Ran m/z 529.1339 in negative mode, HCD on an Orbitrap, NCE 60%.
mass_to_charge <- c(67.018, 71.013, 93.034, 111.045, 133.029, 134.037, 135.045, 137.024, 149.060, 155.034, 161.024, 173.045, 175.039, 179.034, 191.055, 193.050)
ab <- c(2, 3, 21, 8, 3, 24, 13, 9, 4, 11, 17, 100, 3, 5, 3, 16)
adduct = [M-H]-
formula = C26H26O12
smiles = O(C)c1cc(C=CC(=O)OC2CC(O)(C(=O)O)CC(O)C2OC(=O)C=Cc2ccc(O)c(O)c2)ccc1O
name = 4-Caffeoyl-5-feruloylquinic acid
